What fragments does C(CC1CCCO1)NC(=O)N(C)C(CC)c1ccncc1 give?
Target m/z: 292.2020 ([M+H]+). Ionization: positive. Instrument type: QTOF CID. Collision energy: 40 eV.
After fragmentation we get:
  72.0809 (4) <C4H10N+>
  80.0495 (25) <C5H6N+>
  81.0699 (4) <C6H9+>
  92.0496 (87) <C6H6N+>
  94.0634 (2) <C6H8N+>
  97.0646 (3) <C6H9O+>
  105.0447 (2) <C6H5N2+>
  106.0651 (10) <C7H8N+>
  107.0605 (20) <C6H7N2+>
  108.0809 (22) <C7H10N+>
  116.1064 (2) <C6H14NO+>
  118.0647 (5) <C8H8N+>
  119.0722 (2) <C8H9N+>
  120.0809 (100) <C8H10N+>
  121.0788 (28)
  122.0846 (20) <C7H10N2+>
  135.0915 (5) <C8H11N2+>
  149.1077 (74) <C9H13N2+>
  151.1209 (2)
CCS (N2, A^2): 176.7
